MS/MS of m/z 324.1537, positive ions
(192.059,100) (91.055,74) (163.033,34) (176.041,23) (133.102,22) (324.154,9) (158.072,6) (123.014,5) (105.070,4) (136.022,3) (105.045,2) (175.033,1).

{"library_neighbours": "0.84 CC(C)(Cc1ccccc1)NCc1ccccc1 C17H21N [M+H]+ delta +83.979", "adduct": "[M+H]+", "candidate_formulas": "C15H24ClF2NO2 (+0.2 ppm), C19H21N3S (+2.5 ppm), C8H21ClF3N7O (+5.0 ppm), C10H21N5O7 (+7.2 ppm); 36 CHNOPSFCl formulas within 10 ppm", "formula": "C19H21N3S", "precursor_ion": "C19H22N3S+", "fragments": "192.059 C9H10N3S+, 176.041 C9H8N2S+, 163.033 C8H7N2S+, 133.102 C10H13+, 105.070 C8H9+", "smiles": "CCC(C)(NCc1cnc(-c2cccnc2)s1)c1ccccc1", "instrument": "Bruker timsTOF Pro 2", "collision_energy": "stepped 20/40/60 eV", "ccs": "245.6"}
